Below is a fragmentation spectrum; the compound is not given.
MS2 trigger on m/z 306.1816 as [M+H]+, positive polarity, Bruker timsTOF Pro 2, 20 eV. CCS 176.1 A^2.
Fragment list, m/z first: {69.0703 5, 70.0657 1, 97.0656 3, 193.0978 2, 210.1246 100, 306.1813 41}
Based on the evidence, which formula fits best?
C16H23N3O3
What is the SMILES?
Cc1nc(C)c(C(=O)NC2CCN(C(=O)C3CCCC3)C2)o1
Known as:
N-(1-cyclopentanecarbonylpyrrolidin-3-yl)-2,4-dimethyl-1,3-oxazole-5-carboxamide
